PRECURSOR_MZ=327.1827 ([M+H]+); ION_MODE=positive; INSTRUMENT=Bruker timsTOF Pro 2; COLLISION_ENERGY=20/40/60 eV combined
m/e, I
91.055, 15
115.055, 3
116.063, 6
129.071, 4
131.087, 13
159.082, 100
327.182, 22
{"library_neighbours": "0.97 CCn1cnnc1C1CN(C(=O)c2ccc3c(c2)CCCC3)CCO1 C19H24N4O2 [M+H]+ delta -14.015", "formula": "C18H22N4O2", "precursor_ion": "C18H23N4O2+", "fragments": "159.082 C11H11O+; 131.087 C10H11+; 91.055 C7H7+", "smiles": "c12cc(C(=O)N3CCCCC3c3nc(=O)[nH][nH]3)ccc1CCCC2"}
